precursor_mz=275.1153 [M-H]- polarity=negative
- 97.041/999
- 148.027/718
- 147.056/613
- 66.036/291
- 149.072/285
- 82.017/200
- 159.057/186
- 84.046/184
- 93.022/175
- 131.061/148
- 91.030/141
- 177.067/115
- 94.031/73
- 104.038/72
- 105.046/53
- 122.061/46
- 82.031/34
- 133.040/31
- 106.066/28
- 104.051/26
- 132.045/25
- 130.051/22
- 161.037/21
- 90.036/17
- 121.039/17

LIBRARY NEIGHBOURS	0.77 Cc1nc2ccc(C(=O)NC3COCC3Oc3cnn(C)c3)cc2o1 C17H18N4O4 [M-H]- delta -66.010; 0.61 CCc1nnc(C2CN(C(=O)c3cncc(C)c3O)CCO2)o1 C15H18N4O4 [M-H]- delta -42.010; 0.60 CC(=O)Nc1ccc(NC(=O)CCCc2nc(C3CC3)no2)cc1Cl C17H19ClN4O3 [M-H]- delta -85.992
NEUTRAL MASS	276.1222
FORMULA	C13H16N4O3
SMILES	c1c[nH]c(C(=O)NC2COCC2Oc2cnn(C)c2)c1
NAME	N-[(3S,4S)-4-[(1-methyl-1H-pyrazol-4-yl)oxy]oxolan-3-yl]-1H-pyrrole-2-carboxamide
INSTRUMENT	Bruker timsTOF Pro 2
COLLISION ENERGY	40 eV
CCS	160.1
